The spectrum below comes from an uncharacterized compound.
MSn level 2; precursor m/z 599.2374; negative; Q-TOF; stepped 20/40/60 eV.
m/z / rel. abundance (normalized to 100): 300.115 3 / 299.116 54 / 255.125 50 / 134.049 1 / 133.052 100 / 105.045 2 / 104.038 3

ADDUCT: [2M-H]-
PRECURSOR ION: C30H31N8O6-
FORMULA: C15H16N4O3
SMILES: O=C(O)C1(C(=O)Nc2ccc3[nH]nnc3c2)CC2(CCC2)C1
